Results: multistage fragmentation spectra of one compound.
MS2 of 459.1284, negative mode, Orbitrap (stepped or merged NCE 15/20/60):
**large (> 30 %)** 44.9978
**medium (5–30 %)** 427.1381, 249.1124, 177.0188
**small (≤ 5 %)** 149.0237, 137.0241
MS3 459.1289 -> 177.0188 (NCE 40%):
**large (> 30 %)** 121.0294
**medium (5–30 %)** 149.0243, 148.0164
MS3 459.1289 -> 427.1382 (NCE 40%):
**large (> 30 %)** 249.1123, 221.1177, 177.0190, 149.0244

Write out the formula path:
C23H23O10- -(O2)-> C23H23O8-
Adduct: [M+HCOO]-
Formula: C22H22O8
Class: Lignans, neolignans and related compounds > Lignan lactones > Podophyllotoxins
Np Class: Shikimates and Phenylpropanoids; Lignans
Smiles: COc1cc(C2c3cc4c(cc3C(O)C3COC(=O)C23)OCO4)cc(OC)c1OC
